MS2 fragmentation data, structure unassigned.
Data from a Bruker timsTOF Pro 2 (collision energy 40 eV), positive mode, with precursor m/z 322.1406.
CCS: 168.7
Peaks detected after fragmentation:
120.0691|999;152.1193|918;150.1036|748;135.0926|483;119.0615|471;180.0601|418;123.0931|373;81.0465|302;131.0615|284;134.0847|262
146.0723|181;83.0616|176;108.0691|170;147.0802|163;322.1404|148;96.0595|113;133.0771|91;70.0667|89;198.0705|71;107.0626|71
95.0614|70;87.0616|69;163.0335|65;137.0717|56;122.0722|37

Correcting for [M+H]+, the parent compound comes out at 322.1406 - 1.0073 = 321.1333 Da.
Of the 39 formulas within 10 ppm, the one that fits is C13H21F2N3O2S (+3.3 ppm, RDBE 4).
The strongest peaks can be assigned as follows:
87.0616 C5H8F+, loss of C8H14FN3O2S
83.0616 C4H7N2+, loss of C9H15F2NO2S
70.0667 C4H8N+, loss of C9H14F2N2O2S
Cleaved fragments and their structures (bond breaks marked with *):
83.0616 *C(*)c1ccn[nH]1
We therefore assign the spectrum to CC(CC(F)F)CS(=O)(=O)N1CCCC(c2ccn[nH]2)C1, a compound of formula C13H21F2N3O2S.
